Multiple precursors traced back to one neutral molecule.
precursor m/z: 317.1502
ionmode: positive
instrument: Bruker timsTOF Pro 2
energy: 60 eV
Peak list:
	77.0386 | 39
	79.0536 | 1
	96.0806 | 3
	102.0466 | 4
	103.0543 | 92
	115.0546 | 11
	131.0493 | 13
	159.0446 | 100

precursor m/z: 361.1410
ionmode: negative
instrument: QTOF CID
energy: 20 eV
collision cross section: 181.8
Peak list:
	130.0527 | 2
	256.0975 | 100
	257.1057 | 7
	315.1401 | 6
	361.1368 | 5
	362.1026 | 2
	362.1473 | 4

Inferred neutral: 316.1429 from 317.1502 as [M+H]+, 316.1428 from 361.1410 as [M+HCOO]-
1. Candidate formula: C17H20N2O4
2. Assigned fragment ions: from the [M+HCOO]- precursor, 256.0975 C15H14NO3-
3. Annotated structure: Cc1c(C(=O)N2CCCC(O)(CC(N)=O)C2)oc2ccccc12
